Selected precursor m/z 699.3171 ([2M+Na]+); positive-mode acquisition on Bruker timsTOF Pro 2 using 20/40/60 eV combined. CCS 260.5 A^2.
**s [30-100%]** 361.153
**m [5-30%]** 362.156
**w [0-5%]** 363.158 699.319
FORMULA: C20H22N2O3
FRAGMENTS: 361.153 C20H22N2NaO3+
